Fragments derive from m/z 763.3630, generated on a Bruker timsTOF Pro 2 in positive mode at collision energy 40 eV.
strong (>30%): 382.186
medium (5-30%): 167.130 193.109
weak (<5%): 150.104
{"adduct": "[2M+H]+", "formula": "C18H22F3N5O", "smiles": "CC(NC(=O)NCc1ccccc1CC(F)(F)F)c1nnc2n1CCCC2"}
